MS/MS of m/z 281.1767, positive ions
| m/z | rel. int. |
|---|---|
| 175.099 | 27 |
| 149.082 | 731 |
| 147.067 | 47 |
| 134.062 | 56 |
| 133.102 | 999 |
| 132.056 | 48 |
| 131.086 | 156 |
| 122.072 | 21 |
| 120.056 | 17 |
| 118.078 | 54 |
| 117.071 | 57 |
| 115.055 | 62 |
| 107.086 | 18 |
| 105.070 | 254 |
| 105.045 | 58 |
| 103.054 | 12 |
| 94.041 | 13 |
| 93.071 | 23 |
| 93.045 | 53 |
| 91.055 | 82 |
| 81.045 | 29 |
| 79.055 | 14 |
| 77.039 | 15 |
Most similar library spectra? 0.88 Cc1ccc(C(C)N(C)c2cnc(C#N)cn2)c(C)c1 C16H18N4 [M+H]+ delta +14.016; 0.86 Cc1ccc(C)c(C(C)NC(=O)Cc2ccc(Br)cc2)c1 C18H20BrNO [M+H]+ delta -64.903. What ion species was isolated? [M+H]+. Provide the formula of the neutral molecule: C17H20N4. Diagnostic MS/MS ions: 91.055 = benzyl/tropylium. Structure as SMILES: Cc1ccc(C(C)N(C)c2nc(C)cc(C#N)n2)c(C)c1. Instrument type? Bruker timsTOF Pro 2. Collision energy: 40 eV. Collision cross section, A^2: 167.4.
